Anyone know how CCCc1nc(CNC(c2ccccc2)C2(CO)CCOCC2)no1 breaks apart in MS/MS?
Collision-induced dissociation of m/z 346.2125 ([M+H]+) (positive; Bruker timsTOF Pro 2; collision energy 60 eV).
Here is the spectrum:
Peak | m/z | rel_int | annotation
1 | 154.077 | 6 | C12H10+
2 | 153.070 | 6 | C12H9+
3 | 142.077 | 15 | C11H10+
4 | 141.070 | 17 | C11H9+
5 | 131.085 | 7 | C10H11+
6 | 129.070 | 35 | C10H9+
7 | 128.062 | 37 | C10H8+
8 | 127.054 | 8 | C10H7+
9 | 117.070 | 10 | C9H9+
10 | 115.054 | 18 | C9H7+
11 | 109.065 | 4 | C7H9O+
12 | 105.070 | 7 | C8H9+
13 | 103.055 | 3 | C8H7+
14 | 91.054 | 100 | C7H7+
15 | 83.049 | 8 | C5H7O+
16 | 81.070 | 3 | C6H9+
17 | 79.054 | 5 | C6H7+
18 | 77.039 | 5 | C6H5+
Collision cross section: 186.8
